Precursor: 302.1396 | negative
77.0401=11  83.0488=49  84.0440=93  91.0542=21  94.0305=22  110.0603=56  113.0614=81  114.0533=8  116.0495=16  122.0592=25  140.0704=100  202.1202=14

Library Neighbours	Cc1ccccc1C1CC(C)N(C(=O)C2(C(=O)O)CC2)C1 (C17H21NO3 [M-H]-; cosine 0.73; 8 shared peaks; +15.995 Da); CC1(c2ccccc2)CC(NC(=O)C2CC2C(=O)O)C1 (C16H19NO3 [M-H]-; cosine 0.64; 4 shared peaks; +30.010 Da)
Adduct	[M-H]-
Candidate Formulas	C17H21NO4 (-0.6 ppm), C8H23FN5O4P (-1.0 ppm), C18H17N5 (-5.0 ppm); 24 CHNOPSFCl formulas within 10 ppm
Formula	C17H21NO4
Precursor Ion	C17H20NO4-
Fragments	140.0704 C7H10NO2-, 113.0614 C6H9O2-, 84.0440 C4H6NO-
Groups	carboxylic acid, amide, benzene ring, piperidine
Smiles	O=C(O)c1ccccc1C1CCN(C(=O)C2CCCO2)CC1
Instrument	Bruker timsTOF Pro 2
Collision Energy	60 eV
Ccs	191.6
